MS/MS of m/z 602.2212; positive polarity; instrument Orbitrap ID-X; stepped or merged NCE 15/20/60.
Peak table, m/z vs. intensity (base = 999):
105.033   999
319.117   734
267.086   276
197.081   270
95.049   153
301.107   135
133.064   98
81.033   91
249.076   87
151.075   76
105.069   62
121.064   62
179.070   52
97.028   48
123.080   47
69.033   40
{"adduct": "[M+NH4]+", "neutral_mass": "584.1894", "precursor_ion": "C30H36NO12+", "fragments": "319.117 C17H19O6+, 301.107 C17H17O5+, 267.086 C13H15O6+, 197.081 C10H13O4+, 133.064 C9H9O+, 105.033 C7H5O+, 95.049 C6H7O+, 81.033 C5H5O+", "diagnostic_ions": "105.033 = benzoyl", "formula": "C30H32O12", "rdbe": "15", "class": "Prenol lipids", "np_class": "Terpenoids > Monoterpenoids", "groups": "ester; lactone; alcohol; glycoside; benzene ring", "smiles": "CC12CC(O)C3CC1(OC1OC(COC(=O)c4ccccc4)C(O)C(O)C1O)C3(COC(=O)c1ccccc1)C(=O)O2", "name": "Benzoylalbiflorin"}
